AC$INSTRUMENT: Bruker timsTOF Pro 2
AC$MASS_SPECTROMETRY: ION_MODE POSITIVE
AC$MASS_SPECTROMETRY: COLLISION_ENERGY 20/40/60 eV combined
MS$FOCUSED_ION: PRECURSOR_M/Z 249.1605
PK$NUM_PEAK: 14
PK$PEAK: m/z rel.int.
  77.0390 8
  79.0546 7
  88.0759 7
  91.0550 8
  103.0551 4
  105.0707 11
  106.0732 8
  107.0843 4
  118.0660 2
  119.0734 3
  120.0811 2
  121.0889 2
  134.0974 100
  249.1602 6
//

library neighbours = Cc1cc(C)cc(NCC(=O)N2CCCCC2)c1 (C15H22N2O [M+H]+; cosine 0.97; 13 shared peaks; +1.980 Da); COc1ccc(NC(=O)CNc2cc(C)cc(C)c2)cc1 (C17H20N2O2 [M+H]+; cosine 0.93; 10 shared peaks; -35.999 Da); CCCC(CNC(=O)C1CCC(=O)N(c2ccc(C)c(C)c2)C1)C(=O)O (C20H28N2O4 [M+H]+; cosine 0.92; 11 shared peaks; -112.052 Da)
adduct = [M+H]+
formula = C14H20N2O2
precursor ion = C14H21N2O2+
diagnostic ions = 77.0390 = phenyl
smiles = Cc1ccc(NCC(=O)N2CCOCC2)cc1C
